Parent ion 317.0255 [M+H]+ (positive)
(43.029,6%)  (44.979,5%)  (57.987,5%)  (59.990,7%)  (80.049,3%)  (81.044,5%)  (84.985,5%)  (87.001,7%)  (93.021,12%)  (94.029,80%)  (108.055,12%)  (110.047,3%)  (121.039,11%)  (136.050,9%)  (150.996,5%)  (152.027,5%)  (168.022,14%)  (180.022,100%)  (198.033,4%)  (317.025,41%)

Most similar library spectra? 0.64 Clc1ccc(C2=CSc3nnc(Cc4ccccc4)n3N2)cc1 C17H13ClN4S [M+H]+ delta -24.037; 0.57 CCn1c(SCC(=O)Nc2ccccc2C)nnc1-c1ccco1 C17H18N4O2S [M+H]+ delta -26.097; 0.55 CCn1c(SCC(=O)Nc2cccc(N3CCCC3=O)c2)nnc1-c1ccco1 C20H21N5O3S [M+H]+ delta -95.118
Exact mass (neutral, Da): 316.0186
Elemental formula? C14H9ClN4OS
Name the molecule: 6-(2-chlorophenyl)-3-(furan-2-yl)-7H-[1,2,4]triazolo[3,4-b][1,3,4]thiadiazine
SMILES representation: c1(-c2nnc3n2N=C(c2ccccc2Cl)CS3)ccco1
MS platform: Orbitrap ID-X, MSn scans merged into one pseudo-MS2
CE: stepped or merged NCE 20/30/40/60
